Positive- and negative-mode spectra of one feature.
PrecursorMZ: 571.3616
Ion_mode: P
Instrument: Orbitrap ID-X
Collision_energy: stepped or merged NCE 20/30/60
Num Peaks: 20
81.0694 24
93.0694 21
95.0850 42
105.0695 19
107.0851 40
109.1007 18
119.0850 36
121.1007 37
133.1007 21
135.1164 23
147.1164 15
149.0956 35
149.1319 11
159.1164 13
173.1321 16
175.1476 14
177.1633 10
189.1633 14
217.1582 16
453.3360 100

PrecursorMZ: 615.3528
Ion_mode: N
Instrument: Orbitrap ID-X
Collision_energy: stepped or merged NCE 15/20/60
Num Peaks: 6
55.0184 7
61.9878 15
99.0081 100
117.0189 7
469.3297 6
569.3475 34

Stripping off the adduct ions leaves 570.3543 from 571.3616 as [M+H]+; 570.3546 from 615.3528 as [M+HCOO]-.
- Anyone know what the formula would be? C34H50O7
- What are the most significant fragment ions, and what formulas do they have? from the [M+H]+ precursor, 453.3360 C30H45O3+; 121.1007 C9H13+; 119.0850 C9H11+; 107.0851 C8H11+; 95.0850 C7H11+
- SMILES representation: CC1(C(=O)O)CCC2(C)CCC3(C)C(=CC(=O)C4C5(C)CCC(OC(=O)CCC(=O)O)C(C)(C)C5CCC43C)C2C1
- Name: carbenoxolone
